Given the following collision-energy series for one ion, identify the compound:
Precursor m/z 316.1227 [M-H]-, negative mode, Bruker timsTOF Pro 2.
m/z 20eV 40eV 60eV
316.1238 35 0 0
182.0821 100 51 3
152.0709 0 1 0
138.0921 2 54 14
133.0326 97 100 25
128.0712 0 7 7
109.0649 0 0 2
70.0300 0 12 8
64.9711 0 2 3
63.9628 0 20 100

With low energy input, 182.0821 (C9H12NO3-) is the prominent product ion; with high energy input, 63.9628 (O2S-) is.
Question: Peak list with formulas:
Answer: 182.0821 C9H12NO3-, 138.0921 C8H12NO-, 133.0326 C5H9O2S-, 70.0300 C3H4NO-, 63.9628 O2S-
Question: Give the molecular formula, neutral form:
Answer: C14H23NO5S
Question: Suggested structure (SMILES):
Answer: O=C(CCS(=O)(=O)C1CCCC1)N1CCC(C)(C(=O)O)C1
